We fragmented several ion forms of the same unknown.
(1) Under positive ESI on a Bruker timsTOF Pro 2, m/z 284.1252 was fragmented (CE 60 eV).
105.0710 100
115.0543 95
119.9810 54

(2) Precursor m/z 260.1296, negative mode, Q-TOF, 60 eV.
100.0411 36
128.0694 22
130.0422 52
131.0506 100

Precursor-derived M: 261.1360 from 284.1252 as [M+Na]+, 261.1369 from 260.1296 as [M-H]-.
1. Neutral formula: C15H19NO3
2. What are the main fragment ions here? from the [M+Na]+ precursor, 119.9810 C4HNaO3+; 115.0543 C9H7+; 105.0710 C8H9+
3. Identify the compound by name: 2-[N-cyclobutyl-2-(4-methylphenyl)acetamido]acetic acid
4. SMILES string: Cc1ccc(CC(=O)N(CC(=O)O)C2CCC2)cc1
